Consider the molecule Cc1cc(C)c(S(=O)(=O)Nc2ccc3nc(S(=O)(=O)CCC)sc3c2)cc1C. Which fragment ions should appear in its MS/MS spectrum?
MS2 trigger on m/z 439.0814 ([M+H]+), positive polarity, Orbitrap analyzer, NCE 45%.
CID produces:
147.0912; 100
137.0957; 90
256.0335; 80 = C10H12N2O2S2+
119.0851; 66 = C9H11+
150.0242; 51 = C7H6N2S+
183.0471; 50 = C9H11O2S+
195.9756; 30 = C7H4N2OS2+
